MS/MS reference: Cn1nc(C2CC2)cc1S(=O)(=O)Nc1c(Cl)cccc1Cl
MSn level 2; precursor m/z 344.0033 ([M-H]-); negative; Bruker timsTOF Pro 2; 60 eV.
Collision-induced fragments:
abundant [>30%]: 158.965, 122.048
less abundant [5-30%]: 202.017, 200.002, 167.048, 123.996, 121.076
low abundance [<5%]: 225.961, 193.064, 166.041, 121.040, 107.063, 106.056
CCS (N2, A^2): 171.1
